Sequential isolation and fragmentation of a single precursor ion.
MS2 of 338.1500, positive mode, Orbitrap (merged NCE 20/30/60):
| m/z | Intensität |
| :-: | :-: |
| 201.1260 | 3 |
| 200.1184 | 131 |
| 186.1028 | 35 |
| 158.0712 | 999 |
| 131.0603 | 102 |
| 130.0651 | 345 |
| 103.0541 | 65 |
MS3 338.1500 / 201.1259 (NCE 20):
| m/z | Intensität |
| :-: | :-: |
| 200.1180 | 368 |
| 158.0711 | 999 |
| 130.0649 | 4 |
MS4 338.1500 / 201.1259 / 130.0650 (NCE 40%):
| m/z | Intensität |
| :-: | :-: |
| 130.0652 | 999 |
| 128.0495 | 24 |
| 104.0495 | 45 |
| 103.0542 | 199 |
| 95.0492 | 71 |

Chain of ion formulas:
C19H20N3O3+, minus C7H5O3 gives C12H15N3+
1. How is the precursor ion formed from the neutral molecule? [M+H]+
2. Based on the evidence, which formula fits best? C19H19N3O3
3. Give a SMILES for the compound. CC(C)n1nccc1-c1ncccc1COc1cccc(O)c1C=O
4. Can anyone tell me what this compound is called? Voxelotor
